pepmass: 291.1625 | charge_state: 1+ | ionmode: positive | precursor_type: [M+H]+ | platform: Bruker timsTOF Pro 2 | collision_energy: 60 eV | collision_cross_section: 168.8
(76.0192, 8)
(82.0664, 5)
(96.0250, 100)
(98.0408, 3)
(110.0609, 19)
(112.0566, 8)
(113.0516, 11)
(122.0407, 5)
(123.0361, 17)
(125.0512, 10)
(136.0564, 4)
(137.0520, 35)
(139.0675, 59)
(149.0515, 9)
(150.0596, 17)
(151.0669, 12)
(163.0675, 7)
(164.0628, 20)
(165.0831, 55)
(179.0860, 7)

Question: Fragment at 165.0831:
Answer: C9H10FN2+
Question: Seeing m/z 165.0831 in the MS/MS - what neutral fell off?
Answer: C6H10N2O
Question: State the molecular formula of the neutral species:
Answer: C15H19FN4O
Question: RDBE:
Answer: 8
Question: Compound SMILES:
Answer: Cc1nc(CN2CCN(c3ccc(F)cn3)CC2)oc1C
